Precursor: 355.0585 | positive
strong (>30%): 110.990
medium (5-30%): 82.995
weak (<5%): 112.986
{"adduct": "[M+H]+", "candidate_formulas": "C9H15ClN6O5S (-0.3 ppm), C7H17ClF2N6O2S2 (+0.3 ppm), C15H15FN2O3S2 (+1.2 ppm), C10H16ClF4N2O3P (-3.1 ppm); 155 CHNOPSFCl formulas within 10 ppm", "formula": "C15H15FN2O3S2", "fragments": "112.986 C5H2FS+; 110.990 C5H3OS+; 82.995 C4H3S+", "smiles": "O=C(c1ccsc1)N1CCN(S(=O)(=O)c2ccc(F)cc2)CC1", "instrument": "Bruker timsTOF Pro 2", "collision_energy": "60 eV", "ccs": "176.5"}
